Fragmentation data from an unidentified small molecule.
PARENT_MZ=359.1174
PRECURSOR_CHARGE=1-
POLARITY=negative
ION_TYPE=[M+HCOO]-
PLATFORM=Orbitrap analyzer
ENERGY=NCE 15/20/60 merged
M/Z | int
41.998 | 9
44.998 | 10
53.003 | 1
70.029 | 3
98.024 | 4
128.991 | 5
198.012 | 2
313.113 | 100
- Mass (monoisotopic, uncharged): 314.1197
- Which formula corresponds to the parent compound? C15H20ClFN2O2
- What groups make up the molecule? amide; alcohol; tertiary amine; benzene ring; piperidine; aryl fluoride; aryl chloride
- Identify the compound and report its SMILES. O=C(NC(CO)CN1CCCCC1)c1cc(F)cc(Cl)c1
